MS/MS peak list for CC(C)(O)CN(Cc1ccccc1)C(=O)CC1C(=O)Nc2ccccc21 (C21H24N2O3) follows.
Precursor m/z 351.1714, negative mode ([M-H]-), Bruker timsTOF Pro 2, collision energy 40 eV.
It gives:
116.0502 → 44
144.0467 → 100
146.0637 → 13
172.0420 → 16
